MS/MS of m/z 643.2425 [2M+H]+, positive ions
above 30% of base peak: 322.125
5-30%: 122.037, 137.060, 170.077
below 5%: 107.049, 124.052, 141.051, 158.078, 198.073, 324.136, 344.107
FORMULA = C17H17F2NO3
NAME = N-[2-(3,5-difluorophenyl)ethyl]-2-(2-methoxyphenoxy)acetamide
SMILES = c1(OCC(=O)NCCc2cc(F)cc(F)c2)ccccc1OC
INSTRUMENT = Bruker timsTOF Pro 2
COLLISION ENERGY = 20/40/60 eV combined
CCS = 238.4
